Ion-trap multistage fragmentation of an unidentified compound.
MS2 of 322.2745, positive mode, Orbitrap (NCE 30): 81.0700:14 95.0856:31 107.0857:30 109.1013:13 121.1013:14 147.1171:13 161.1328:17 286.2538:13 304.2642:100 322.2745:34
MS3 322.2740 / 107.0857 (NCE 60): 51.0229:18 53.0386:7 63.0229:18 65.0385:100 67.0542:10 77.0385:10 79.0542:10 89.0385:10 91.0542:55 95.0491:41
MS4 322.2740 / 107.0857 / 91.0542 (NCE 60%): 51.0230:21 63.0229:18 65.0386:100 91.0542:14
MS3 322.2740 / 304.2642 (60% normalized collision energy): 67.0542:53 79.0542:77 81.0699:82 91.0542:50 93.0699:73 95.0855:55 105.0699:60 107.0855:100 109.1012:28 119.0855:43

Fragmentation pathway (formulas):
C20H36NO2+, minus C12H25NO2 gives C8H11+, minus CH4 gives C7H7+
C20H36NO2+, minus H2O gives C20H34NO+
- Ionization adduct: [M+H]+
- what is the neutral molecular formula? C20H35NO2
- Predicted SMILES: C1(CN)C2CCC(=C)C2(C)CCC1C1(C)CCC(O)CC1CO
- Name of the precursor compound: rosiptor
